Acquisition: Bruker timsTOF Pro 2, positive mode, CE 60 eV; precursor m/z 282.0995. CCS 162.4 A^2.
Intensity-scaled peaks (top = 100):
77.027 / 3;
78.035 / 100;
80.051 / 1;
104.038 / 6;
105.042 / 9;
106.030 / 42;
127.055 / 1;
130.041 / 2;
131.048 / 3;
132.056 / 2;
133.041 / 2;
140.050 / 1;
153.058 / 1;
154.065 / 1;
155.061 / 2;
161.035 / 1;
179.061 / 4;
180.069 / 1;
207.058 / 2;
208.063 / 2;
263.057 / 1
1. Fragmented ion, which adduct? [M+H]+
2. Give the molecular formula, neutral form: C14H11N5O2
3. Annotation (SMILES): NC(=O)c1n[nH]c2ccc(NC(=O)c3cccnc3)cc12
4. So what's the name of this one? 5-(pyridine-3-amido)-1H-indazole-3-carboxamide
